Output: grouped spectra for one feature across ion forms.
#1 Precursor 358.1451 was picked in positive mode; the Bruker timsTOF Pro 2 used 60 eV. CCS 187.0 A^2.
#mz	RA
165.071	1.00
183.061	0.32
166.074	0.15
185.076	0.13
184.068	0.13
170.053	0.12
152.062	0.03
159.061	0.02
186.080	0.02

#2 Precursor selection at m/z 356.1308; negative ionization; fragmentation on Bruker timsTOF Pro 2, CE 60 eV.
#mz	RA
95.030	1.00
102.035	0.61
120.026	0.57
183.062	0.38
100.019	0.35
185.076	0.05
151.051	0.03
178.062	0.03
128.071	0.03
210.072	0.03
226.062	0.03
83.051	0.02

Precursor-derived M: 357.1378 from 358.1451 as [M+H]+, 357.1381 from 356.1308 as [M-H]-.
FORMULA	C20H20FNO4
FRAGMENTS	from the [M-H]- precursor, 183.062 C13H8F-; 120.026 C7H3FN-; 102.035 C7H4N-; 100.019 C7H2N-; 95.030 C6H4F-
SMILES	CC1CC(C(=O)NC(c2ccccc2)c2ccc(F)cc2)OC1C(=O)O
